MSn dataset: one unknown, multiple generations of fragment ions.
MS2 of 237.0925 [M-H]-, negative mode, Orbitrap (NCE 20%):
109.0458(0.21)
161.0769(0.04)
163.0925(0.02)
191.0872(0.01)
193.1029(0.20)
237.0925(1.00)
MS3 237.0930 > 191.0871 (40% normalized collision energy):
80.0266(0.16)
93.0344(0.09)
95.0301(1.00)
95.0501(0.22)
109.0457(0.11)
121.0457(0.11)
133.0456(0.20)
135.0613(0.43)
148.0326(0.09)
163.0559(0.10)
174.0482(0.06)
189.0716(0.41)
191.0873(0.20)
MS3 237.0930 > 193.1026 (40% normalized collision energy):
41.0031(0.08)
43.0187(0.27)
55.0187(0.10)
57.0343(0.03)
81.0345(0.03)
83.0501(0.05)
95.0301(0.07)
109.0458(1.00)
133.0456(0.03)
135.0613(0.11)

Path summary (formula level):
C13H14FO3- -(CH2O2)-> C12H12FO-
C13H14FO3- -(CO2)-> C12H14FO-
1. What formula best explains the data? C13H15FO3
2. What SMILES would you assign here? C(c1ccc(F)cc1)C1(C(=O)O)CCCCO1
